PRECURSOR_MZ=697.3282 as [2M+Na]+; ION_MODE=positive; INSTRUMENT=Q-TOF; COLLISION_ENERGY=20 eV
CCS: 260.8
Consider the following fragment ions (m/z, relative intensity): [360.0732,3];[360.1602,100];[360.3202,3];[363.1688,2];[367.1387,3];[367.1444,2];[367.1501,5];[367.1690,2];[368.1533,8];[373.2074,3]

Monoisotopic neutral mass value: 337.1689
Molecular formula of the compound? C18H24FNO4
